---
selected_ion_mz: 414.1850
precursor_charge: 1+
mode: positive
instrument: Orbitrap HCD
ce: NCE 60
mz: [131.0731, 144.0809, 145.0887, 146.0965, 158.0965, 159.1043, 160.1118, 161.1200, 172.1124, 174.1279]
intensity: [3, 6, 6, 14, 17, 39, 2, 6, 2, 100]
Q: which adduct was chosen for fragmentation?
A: [M+H]+
Q: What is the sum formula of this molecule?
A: C22H27N3O3S
Q: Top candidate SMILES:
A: Cc1cc(C)c2c(c1)N(CC(=O)N1c3ccc(S(N)(=O)=O)cc3CC1C)CCC2
